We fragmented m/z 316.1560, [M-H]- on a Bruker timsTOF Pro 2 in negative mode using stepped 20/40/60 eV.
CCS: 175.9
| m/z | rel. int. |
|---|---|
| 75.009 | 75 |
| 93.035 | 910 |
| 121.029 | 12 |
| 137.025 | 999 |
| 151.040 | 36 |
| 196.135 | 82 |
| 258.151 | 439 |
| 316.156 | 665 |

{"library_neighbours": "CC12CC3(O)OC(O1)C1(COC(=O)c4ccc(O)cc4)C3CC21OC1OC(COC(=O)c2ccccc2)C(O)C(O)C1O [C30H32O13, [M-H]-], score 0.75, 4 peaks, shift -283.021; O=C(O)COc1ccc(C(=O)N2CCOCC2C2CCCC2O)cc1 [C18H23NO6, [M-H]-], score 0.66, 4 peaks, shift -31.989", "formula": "C18H23NO4", "groups": "ester, amide, phenol, benzene ring", "smiles": "C(=O)(COC(=O)c1ccccc1O)NC(C)C1CC2CCC1C2"}
